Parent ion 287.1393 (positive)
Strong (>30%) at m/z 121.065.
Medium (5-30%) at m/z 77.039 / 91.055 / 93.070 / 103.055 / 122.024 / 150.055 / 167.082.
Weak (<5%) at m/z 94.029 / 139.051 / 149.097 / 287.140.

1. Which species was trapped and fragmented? [M+H]+
2. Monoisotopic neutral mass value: 286.1317
3. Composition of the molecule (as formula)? C16H18N2O3
4. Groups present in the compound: amide, pyridine, furan
5. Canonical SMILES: CCOc1ncccc1C(=O)NC1CCCc2occc21
6. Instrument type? Bruker timsTOF Pro 2
7. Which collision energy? 20/40/60 eV combined
8. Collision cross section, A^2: 169.7
